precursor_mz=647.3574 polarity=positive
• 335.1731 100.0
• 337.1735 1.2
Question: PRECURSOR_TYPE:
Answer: [2M+Na]+
Question: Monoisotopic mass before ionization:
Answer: 312.1838
Question: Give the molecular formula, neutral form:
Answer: C19H24N2O2
Question: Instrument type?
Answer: Bruker timsTOF Pro 2
Question: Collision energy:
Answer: 40 eV
Question: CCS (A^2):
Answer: 258.3
